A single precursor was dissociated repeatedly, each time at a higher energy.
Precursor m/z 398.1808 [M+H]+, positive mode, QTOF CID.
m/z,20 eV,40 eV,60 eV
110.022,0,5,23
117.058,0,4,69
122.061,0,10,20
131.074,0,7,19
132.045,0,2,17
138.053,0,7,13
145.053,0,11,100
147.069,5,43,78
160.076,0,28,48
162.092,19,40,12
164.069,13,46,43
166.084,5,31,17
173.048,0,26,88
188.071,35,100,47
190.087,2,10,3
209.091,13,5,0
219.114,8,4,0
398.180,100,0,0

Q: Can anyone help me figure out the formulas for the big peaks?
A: 209.091 C8H12F3N2O+; 166.084 C7H11F3N+; 164.069 C7H9F3N+; 138.053 C5H7F3N+; 110.022 C3H3F3N+
Q: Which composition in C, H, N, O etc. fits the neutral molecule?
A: C18H22F3N5O2
Q: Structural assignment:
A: c1(C(=O)NCC2CCN(CC(F)(F)F)C2)nnn(-c2ccc(OC)cc2)c1C
